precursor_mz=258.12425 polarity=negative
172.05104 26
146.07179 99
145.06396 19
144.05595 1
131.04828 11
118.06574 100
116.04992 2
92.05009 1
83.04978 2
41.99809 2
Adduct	[M-H]-
Candidate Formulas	C11H21ClF3N (+0.2 ppm), C14H17N3O2 (-2.1 ppm), C9H17F4N3O (+2.9 ppm); 7 CHNOPSFCl formulas within 5 ppm
Formula	C14H17N3O2
Smiles	Cc1[nH]nc2cc(NC(=O)C3CCOCC3)ccc12
Instrument	Orbitrap ID-X
Collision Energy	60% (normalized)
